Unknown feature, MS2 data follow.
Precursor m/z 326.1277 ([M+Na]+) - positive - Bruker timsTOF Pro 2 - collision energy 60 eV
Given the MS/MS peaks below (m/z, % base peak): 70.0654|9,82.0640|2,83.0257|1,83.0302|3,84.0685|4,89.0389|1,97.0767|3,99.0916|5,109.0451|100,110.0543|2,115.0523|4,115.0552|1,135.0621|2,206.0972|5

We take [M+Na]+, so the intact neutral weighs 326.1277 - 22.9892 = 303.1385 Da.
Within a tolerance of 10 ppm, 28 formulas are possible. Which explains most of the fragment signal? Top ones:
C16H18FN3O2 +0.6 ppm, 100%
C9H18FN9S -1.7 ppm, 100%
C9H15F2N9O +5.7 ppm, 100%
C12H14FN9 +9.4 ppm, 100%
On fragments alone C16H18FN3O2 and C12H14FN9 are a draw. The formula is C16H18FN3O2 (+0.6 ppm, RDBE 9).
Taking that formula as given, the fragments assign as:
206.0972 C12H13FNO+, loss of C4H5N2NaO
109.0451 C7H6F+, loss of C9H12N3NaO2; fluorobenzyl
99.0916 C5H11N2+, loss of C11H7FNNaO2
97.0767 C5H9N2+, loss of C11H9FNNaO2
84.0685 C4H8N2+, loss of C12H10FNNaO2
70.0654 C4H8N+, loss of C12H10FN2NaO2
Parts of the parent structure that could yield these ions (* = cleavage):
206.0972 *CCN(CC*)C(=O)Cc1ccccc1F
109.0451 *Cc1ccccc1F
99.0916 *CN1CCN(*)CC1
97.0767 *CN1CCN(*)CC1
Thus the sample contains 2-(2-fluorophenyl)-1-{4-[(1,2-oxazol-3-yl)methyl]piperazin-1-yl}ethan-1-one (C16H18FN3O2), drawn as C1CN(Cc2ccon2)CCN1C(=O)Cc1ccccc1F.
A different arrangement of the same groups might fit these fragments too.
